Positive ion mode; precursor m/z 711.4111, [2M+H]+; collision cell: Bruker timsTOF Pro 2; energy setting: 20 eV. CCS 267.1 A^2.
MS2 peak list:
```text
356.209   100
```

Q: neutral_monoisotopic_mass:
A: 355.2008
Q: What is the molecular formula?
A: C19H25N5O2
Q: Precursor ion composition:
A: C38H51N10O4+
Q: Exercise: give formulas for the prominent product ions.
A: 356.209 C19H26N5O2+
